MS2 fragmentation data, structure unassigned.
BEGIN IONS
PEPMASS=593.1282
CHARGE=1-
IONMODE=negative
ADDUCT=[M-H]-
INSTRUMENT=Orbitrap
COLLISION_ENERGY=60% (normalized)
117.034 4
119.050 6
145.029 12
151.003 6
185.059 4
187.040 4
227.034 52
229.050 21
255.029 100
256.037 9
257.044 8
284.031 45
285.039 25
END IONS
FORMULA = C30H26O13
SMILES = O=C(C=Cc1ccc(O)cc1)OCC1OC(Oc2c(-c3ccc(O)cc3)oc3cc(O)cc(O)c3c2=O)C(O)C(O)C1O
NAME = Tiliroside
